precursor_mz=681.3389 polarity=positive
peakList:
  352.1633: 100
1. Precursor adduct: [2M+Na]+
2. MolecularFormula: C18H23N3O3
3. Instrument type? Bruker timsTOF Pro 2
4. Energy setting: 20 eV
5. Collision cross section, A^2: 255.0
